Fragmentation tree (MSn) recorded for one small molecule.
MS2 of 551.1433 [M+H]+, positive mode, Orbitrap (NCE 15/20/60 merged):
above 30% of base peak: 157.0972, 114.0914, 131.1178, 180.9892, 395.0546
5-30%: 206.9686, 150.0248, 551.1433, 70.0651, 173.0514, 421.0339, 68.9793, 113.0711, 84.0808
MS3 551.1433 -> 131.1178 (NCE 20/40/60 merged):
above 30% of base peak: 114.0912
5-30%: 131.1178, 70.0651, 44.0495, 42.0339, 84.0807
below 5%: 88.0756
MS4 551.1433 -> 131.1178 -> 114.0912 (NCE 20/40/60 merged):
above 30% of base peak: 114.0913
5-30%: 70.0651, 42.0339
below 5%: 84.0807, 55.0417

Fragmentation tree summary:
C25H24FN8O2S2+ -(C19H9FN6OS2)-> C6H15N2O+ -(H3N)-> C6H12NO+
Which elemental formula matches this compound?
C25H23FN8O2S2
Class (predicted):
Diazines / Pyridazines and derivatives
Structure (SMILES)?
O=C(NCCN1CCOCC1)Nc1nc2ccc(Sc3nnc4ccc(-c5ccc(F)cc5)nn34)cc2s1
